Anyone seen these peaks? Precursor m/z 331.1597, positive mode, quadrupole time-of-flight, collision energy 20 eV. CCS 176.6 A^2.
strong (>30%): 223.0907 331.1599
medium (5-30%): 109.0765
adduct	[M+H]+
neutral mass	330.1514
candidate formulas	C13H25ClF2N2O3 (+0.7 ppm), C12H17F3N8 (-1.2 ppm), C17H22N4OS (+3.0 ppm), C14H28F2O2S2 (+7.7 ppm); 45 CHNOPSFCl formulas within 10 ppm
formula	C17H22N4OS
fragments	223.0907 C11H15N2OS+, 109.0765 C6H9N2+
smiles	Cc1cccnc1NC(=O)C1CCCN(c2nc(C)c(C)s2)C1
